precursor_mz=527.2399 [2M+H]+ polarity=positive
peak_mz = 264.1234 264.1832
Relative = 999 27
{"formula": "C14H17NO4", "instrument": "Bruker timsTOF Pro 2", "collision_energy": "20 eV", "ccs": "234.3"}
